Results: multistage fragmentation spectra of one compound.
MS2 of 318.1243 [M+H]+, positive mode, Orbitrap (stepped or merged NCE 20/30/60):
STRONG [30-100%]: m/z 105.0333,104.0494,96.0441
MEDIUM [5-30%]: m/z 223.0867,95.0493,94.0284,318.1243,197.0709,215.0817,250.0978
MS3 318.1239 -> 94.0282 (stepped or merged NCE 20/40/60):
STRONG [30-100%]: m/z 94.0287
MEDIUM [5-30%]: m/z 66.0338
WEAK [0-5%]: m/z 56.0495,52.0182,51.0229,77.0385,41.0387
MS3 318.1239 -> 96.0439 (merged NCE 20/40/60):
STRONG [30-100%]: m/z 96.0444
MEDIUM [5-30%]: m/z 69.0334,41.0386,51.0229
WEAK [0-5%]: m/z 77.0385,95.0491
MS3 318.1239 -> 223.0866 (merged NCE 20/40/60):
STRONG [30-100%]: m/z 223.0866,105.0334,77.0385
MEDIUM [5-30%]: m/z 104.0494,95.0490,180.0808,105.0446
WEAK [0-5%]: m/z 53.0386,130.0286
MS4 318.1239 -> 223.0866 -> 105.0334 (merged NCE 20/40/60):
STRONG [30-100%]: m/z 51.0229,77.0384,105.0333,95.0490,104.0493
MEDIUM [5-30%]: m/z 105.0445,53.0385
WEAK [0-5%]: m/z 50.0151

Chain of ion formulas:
C19H16N3O2+ -(C14H12N2O)-> C5H4NO+
C19H16N3O2+ -(C14H10N2O)-> C5H6NO+
C19H16N3O2+ -(C5H5NO)-> C14H11N2O+ -(C7H6N2)-> C7H5O+
1. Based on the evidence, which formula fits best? C19H15N3O2
2. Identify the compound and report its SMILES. O=C(NN=C(N=Cc1ccco1)c1ccccc1)c1ccccc1
